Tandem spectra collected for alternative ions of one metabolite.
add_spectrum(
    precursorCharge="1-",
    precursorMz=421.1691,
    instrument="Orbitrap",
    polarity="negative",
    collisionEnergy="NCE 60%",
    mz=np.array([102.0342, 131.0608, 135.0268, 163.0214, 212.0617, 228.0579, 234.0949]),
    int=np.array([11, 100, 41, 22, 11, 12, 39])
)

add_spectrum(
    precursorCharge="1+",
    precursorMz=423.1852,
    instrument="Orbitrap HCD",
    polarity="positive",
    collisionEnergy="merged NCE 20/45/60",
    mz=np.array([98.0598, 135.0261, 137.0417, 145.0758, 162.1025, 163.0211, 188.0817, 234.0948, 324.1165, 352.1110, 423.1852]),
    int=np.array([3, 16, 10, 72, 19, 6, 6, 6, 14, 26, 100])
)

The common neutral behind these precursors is 422.1764 from 421.1691 as [M-H]-; 422.1779 from 423.1852 as [M+H]+.
{"formula": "C23H26N4O2S", "fragments": "from the [M+H]+ precursor, 352.1110 C19H18N3O2S+, 324.1165 C18H18N3OS+, 162.1025 C9H12N3+, 145.0758 C9H9N2+, 135.0261 C8H7S+", "smiles": "Cn1c(CNC(=O)C2CCc3sc(C(=O)N4CCCC4)cc3C2)nc2ccccc21"}
